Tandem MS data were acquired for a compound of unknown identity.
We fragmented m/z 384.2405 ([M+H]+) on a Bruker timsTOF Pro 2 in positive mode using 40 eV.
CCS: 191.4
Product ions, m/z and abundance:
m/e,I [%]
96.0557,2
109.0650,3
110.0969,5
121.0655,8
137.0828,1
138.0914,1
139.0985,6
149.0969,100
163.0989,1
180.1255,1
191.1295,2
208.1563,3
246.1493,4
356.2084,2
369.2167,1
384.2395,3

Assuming [M+H]+, what neutral mass results? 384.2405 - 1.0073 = 383.2332 Da.
Mass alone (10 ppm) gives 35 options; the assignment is C21H29N5O2, error +2.9 ppm, RDBE 10.
What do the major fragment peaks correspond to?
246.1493 C15H20NO2+, loss of C6H10N4
149.0969 C10H13O+, loss of C11H17N5O
139.0985 C6H11N4+, loss of C15H19NO2
121.0655 C8H9O+, loss of C13H21N5O
110.0969 C7H12N+, loss of C14H18N4O2
Structural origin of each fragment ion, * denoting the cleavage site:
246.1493 *C1CCN(C(=O)C(C)(C)c2ccc(OC)cc2)C1
149.0969 *C(C)(C)c1ccc(OC)cc1
139.0985 *N(C)Cc1nccc(N)n1
Thus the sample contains 1-(3-{[(4-aminopyrimidin-2-yl)methyl](methyl)amino}pyrrolidin-1-yl)-2-(4-methoxyphenyl)-2-methylpropan-1-one (C21H29N5O2), drawn as COc1ccc(C(C)(C)C(=O)N2CCC(N(C)Cc3nccc(N)n3)C2)cc1.
